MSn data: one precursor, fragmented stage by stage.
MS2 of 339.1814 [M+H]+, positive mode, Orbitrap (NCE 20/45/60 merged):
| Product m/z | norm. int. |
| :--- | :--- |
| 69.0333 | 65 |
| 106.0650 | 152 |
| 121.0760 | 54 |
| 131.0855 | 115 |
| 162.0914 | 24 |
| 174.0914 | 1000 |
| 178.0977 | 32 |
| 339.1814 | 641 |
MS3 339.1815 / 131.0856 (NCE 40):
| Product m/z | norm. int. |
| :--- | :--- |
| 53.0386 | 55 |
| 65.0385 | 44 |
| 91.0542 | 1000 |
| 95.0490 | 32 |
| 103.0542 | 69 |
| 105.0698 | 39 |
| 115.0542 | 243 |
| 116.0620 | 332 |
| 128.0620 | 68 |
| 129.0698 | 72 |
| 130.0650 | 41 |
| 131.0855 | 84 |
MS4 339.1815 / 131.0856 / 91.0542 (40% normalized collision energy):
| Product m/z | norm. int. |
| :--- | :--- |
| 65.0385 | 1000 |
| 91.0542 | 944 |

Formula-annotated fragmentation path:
C19H23N4O2+, minus C9H12N4O2 gives C10H11+, minus C3H4 gives C7H7+
Formula: C19H22N4O2
Smiles: O=C1CCCN1c1ccc(CNC(=O)C2CCn3cncc3C2)cc1
